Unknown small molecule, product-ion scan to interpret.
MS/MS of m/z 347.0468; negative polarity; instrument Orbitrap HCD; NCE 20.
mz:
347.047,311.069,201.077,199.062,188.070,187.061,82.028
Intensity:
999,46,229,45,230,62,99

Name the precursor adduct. [M-H]-. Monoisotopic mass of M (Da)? 348.0545. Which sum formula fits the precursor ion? C16H13Cl2N4O-. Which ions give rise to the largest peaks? 311.069 C16H12ClN4O-, 201.077 C10H9N4O-, 188.070 C9H8N4O-, 187.061 C9H7N4O-, 82.028 C2H2N4-. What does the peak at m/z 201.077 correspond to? C10H9N4O-. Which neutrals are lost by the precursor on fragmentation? ClH (hydrogen chloride) to 311.069. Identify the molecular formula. C16H14Cl2N4O. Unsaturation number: 11. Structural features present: benzene ring; aryl chloride. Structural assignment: Clc1ccc(COc2cccc(CNc3ncn[nH]3)c2)c(Cl)c1.
